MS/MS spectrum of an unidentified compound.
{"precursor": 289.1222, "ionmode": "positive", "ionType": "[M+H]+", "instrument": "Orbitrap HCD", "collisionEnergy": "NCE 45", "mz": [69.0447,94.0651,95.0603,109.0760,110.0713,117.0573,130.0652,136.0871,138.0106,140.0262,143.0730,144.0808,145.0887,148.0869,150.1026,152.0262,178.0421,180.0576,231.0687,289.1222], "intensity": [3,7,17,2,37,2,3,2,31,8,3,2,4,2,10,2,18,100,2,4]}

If [M+H]+ is correct, the neutral compound is 289.1222 - 1.0073 = 288.1149 Da.
The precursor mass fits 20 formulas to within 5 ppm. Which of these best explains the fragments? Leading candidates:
C11H18FN4O2P -0.8 ppm, 99%
C10H14F2N6O2 +1.0 ppm, 84%
C12H18ClFN4O -1.4 ppm, 90%
C15H17ClN4 +2.6 ppm, 100%
Rather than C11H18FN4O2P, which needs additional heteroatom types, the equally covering C15H17ClN4 is selected (+2.6 ppm, RDBE 9).
Taking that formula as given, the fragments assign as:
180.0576 C10H11ClN+, loss of C5H7N3
178.0421 C10H9ClN+, loss of C5H9N3
150.1026 C8H12N3+, loss of C7H6ClN
145.0887 C10H11N+, loss of C5H7ClN3
143.0730 C10H9N+, loss of C5H9ClN3
140.0262 C7H7ClN+, loss of C8H11N3
138.0106 C7H5ClN+, loss of C8H13N3
110.0713 C5H8N3+, loss of C10H10ClN
95.0603 C5H7N2+, loss of C10H11ClN2
Substructures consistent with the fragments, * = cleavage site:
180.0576 *C1CCN(c2ccc(Cl)cc2)C1
178.0421 *C1CCN(c2ccc(Cl)cc2)C1
145.0887 *c1ccc(N2CCC(*)C2)cc1
143.0730 *c1ccc(N2CCC(*)C2)cc1
Solution: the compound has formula C15H17ClN4 and SMILES Cc1nccc(NC2CCN(c3ccc(Cl)cc3)C2)n1.
